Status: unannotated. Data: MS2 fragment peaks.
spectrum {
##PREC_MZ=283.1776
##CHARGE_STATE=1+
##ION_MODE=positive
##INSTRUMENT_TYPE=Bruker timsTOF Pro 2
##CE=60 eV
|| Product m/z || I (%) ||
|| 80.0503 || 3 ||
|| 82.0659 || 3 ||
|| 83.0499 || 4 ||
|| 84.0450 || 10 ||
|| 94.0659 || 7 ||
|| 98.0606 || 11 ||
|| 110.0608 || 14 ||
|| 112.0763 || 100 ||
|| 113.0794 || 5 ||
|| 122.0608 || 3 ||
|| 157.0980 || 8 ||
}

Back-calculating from [M+H]+, 283.1776 - 1.0073 yields a neutral mass of 282.1703 Da.
10 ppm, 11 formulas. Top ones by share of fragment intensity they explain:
C13H22N4O3 +4.0 ppm, 97%
C11H19FN8 -4.8 ppm, 81%
C11H24F2N4S +4.8 ppm, 84%
C8H20F2N8O -8.8 ppm, 83%
The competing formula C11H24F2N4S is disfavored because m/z 157.0980, explained by C13H22N4O3 as C7H13N2O2+, is not a subformula ion of it.
Best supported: C13H22N4O3, mass error +4.0 ppm, RDBE 5.
Major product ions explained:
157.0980 C7H13N2O2+, loss of C6H10N2O
112.0763 C6H10NO+, loss of C7H13N3O2
110.0608 C6H8NO+, loss of C7H15N3O2
98.0606 C5H8NO+, loss of C8H15N3O2
84.0450 C4H6NO+, loss of C9H17N3O2
Substructures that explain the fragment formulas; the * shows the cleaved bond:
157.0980 *CN1CCC(O)(C(N)=O)CC1
112.0763 *CN1CCC(*)(O)CC1
110.0608 *CN1CCC(*)(O)CC1
98.0606 *N1CCC(*)(O)CC1
Formula C13H22N4O3 - structure CCCCc1nc(CN2CCC(O)(C(N)=O)CC2)no1.
